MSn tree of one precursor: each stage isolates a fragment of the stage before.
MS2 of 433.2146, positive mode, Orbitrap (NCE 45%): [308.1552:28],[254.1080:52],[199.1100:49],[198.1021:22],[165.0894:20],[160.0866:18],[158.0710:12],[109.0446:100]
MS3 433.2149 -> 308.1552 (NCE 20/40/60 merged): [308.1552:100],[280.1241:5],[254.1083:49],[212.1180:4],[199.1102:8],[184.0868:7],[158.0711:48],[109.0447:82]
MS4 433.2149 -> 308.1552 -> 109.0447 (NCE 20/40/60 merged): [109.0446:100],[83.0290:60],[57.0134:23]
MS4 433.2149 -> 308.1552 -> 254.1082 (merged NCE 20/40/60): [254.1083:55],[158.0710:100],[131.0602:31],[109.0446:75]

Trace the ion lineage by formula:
C24H26FN6O+ -(C5H7N3O)-> C19H19FN3+ -(C12H13N3)-> C7H6F+
C24H26FN6O+ -(C5H7N3O)-> C19H19FN3+ -(C4H6)-> C15H13FN3+
{"adduct": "[M+H]+", "formula": "C24H25FN6O", "smiles": "CN(c1nccc(=O)[nH]1)C1CCN(c2nc3ccccc3n2Cc2ccc(F)cc2)CC1", "name": "Mizolastine"}
